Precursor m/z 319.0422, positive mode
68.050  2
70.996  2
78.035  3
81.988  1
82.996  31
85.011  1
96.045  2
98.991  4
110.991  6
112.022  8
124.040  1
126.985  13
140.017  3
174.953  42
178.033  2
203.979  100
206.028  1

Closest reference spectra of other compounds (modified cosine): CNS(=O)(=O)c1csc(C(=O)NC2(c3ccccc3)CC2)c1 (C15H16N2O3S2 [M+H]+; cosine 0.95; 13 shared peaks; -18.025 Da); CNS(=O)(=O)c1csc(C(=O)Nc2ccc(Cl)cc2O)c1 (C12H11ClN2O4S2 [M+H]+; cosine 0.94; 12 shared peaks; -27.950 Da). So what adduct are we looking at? [M+H]+. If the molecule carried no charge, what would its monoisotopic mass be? 318.0344. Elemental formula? C11H14N2O5S2. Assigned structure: CNS(=O)(=O)c1csc(C(=O)N2CCC(C(=O)O)C2)c1. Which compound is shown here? 1-[4-(methylsulfamoyl)thiophene-2-carbonyl]pyrrolidine-3-carboxylic acid. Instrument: Bruker timsTOF Pro 2. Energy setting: 40 eV. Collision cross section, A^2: 172.5.
